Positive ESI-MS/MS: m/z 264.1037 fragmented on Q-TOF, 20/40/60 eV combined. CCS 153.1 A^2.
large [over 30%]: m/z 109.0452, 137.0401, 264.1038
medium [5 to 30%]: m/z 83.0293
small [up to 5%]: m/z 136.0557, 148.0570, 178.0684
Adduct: [M+H-CH3OH]+
Formula: C15H18FNO4
Fragments: 178.0684 C10H9FNO+, 137.0401 C8H6FO+, 109.0452 C7H6F+
Smiles: COCC1(C(=O)O)CCCN1C(=O)c1cc(F)ccc1C
Name: 1-(5-fluoro-2-methylbenzoyl)-2-(methoxymethyl)pyrrolidine-2-carboxylic acid
